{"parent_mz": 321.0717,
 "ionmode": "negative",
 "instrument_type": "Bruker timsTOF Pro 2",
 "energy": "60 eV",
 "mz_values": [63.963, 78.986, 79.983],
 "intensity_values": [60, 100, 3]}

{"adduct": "[M-H]-", "candidate_formulas": "C15H15FN2O3S (+0.7 ppm), C7H11F5N6O3 (-7.2 ppm), C23H14S (-8.2 ppm); 83 CHNOPSFCl formulas within 10 ppm", "formula": "C15H15FN2O3S", "precursor_ion": "C15H14FN2O3S-", "smiles": "C(=O)(Cc1cccnc1)Nc1ccc(CS(C)(=O)=O)c(F)c1"}
